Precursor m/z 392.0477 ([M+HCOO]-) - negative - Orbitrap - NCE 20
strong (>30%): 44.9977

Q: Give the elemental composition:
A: C13H14BrN7
Q: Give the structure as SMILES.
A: Cc1cc(N2CC(Cn3cc(Br)cn3)C2)n2ncnc2n1
